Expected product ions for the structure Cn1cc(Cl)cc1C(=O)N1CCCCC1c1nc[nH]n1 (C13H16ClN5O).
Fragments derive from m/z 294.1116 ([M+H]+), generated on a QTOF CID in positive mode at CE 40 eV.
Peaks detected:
- s, 30-100%: 142.0064
- m, 5-30%: 87.0000, 108.0562, 114.0109, 136.0876, 179.0938
- w, 0-5%: 78.0342, 134.0722, 162.0669
Ion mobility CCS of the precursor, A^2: 165.3
